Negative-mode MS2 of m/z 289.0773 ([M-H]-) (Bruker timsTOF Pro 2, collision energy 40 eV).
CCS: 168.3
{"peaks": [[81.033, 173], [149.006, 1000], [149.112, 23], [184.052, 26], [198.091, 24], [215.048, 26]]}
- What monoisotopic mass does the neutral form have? 290.0837
- Formula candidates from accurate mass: C13H14N4O2S (+2.9 ppm), C18H11FN2O (-3.3 ppm), C12H19ClN2O2S (-3.4 ppm), C16H16FO2P (-9.0 ppm); 47 CHNOPSFCl formulas within 10 ppm
- Candidate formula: C13H14N4O2S
- For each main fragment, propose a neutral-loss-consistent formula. 149.006 C8H5OS-
- How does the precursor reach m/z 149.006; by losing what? C5H8N4O
- Write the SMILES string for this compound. n1(C)ccc(NC(=O)c2ccccc2SCC(N)=O)n1
